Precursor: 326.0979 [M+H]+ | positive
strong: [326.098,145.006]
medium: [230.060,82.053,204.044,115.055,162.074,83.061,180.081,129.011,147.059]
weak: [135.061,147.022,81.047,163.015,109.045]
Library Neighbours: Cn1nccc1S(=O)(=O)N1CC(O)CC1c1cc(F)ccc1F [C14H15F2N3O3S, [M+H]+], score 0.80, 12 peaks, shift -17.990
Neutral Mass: 325.0896
Formula: C14H16FN3O3S
Fragments: 145.006 C4H5N2O2S+; 83.061 C4H7N2+; 82.053 C4H6N2+
Name: 5-(4-fluorophenyl)-1-[(1-methyl-1H-pyrazol-4-yl)sulfonyl]pyrrolidin-3-ol
Smiles: n1cc(S(=O)(=O)N2CC(O)CC2c2ccc(F)cc2)cn1C
Instrument: Bruker timsTOF Pro 2
Collision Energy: stepped 20/40/60 eV
Ccs: 242.2
